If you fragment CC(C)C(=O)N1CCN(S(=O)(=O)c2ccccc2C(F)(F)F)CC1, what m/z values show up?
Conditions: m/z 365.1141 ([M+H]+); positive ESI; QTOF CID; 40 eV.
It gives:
68.050 4
71.049 2
83.060 6
85.076 100
86.084 63
88.075 2
211.105 2
295.072 48
297.068 4
CCS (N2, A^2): 172.8
